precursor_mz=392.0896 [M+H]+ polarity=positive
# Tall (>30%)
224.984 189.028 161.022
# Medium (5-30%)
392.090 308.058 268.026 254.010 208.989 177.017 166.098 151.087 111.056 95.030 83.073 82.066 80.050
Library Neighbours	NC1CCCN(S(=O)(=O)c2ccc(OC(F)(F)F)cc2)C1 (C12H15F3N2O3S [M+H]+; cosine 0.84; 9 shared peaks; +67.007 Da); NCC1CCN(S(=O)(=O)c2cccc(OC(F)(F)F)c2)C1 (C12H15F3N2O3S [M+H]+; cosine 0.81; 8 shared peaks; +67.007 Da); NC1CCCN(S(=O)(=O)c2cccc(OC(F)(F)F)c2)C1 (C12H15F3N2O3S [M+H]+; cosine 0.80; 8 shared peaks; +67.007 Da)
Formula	C15H16F3N3O4S
Precursor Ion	C15H17F3N3O4S+
Fragments	308.058 C12H13F3NO3S+; 224.984 C7H4F3O3S+; 161.022 C7H4F3O+; 83.073 C5H9N+; 82.066 C5H8N+
Rdbe	8
Smiles	Cc1noc(C2CCCN(S(=O)(=O)c3ccc(OC(F)(F)F)cc3)C2)n1
Instrument	Bruker timsTOF Pro 2
Collision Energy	40 eV
Ccs	180.3
